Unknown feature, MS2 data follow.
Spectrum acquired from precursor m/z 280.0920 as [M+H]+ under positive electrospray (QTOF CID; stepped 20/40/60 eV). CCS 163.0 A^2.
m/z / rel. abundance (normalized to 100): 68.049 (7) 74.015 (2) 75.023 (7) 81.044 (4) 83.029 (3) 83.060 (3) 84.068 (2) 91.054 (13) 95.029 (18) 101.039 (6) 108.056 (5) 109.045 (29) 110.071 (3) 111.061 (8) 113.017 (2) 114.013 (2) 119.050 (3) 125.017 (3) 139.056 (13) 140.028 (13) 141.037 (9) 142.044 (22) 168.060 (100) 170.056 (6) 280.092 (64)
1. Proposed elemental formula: C13H14FN3OS
2. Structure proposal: Fc1cccc(OCCSc2nnc(C3CC3)[nH]2)c1
3. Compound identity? 3-cyclopropyl-5-{[2-(3-fluorophenoxy)ethyl]sulfanyl}-4H-1,2,4-triazole
